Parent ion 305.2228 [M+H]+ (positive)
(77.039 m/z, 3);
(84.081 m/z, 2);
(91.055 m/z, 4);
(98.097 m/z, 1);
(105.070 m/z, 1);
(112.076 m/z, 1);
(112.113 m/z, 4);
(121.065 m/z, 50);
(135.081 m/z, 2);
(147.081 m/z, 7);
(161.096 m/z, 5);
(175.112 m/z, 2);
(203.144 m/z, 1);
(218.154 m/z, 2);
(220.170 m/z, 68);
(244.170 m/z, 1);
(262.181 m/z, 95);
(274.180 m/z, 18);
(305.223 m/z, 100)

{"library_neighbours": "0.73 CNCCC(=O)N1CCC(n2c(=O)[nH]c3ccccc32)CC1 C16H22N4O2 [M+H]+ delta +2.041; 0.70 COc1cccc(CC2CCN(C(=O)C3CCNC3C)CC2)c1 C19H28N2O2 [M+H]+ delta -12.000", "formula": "C18H28N2O2", "neutral_losses": "CH5N (methylamine) to 274.180", "diagnostic_ions": "121.065 = methoxybenzyl; 91.055 = benzyl/tropylium; 84.081 = tetrahydropyridinium (piperidine type); 77.039 = phenyl", "rdbe": "6", "smiles": "CNCCC(=O)N1CCC(CCc2ccc(OC)cc2)CC1", "instrument": "Bruker timsTOF Pro 2", "collision_energy": "20/40/60 eV combined", "ccs": "168.6"}
